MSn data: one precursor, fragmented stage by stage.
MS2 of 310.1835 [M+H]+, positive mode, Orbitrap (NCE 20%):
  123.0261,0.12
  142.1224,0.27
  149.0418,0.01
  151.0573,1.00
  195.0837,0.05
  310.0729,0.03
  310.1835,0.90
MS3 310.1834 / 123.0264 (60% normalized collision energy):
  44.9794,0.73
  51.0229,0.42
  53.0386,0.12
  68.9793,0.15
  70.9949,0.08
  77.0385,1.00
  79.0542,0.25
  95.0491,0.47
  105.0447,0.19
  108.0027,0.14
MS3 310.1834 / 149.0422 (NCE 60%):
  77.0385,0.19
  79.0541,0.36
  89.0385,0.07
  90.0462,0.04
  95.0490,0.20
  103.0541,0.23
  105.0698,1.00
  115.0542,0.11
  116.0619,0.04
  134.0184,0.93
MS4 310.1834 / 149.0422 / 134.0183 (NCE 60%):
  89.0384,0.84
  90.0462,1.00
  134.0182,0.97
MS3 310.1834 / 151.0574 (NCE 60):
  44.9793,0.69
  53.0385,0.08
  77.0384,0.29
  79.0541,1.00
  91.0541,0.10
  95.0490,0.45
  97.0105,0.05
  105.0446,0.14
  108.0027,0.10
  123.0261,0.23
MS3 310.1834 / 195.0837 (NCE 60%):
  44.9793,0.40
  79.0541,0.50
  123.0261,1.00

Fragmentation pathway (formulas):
C17H28NO2S+, minus C10H21NO2 gives C7H7S+
C17H28NO2S+, minus C8H19NO2 gives C9H9S+, minus CH3 gives C8H6S+
C17H28NO2S+, minus C8H17NO2 gives C9H11S+
C17H28NO2S+, minus C6H13NO gives C11H15OS+
Q: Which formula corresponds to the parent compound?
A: C17H27NO2S
Q: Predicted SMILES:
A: Cc1ccc(SCCOCCN2CC(C)OC(C)C2)cc1
